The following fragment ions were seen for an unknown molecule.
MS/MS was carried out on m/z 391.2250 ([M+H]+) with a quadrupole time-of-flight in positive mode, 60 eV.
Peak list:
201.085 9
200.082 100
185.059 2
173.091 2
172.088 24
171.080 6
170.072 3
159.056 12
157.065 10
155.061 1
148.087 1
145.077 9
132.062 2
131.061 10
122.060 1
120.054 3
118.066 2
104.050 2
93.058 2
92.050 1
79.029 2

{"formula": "C22H26N6O", "smiles": "Cc1cc(C(=O)NC2CCN(Cc3ccccn3)CC2)c(C)n1-c1cnccn1"}
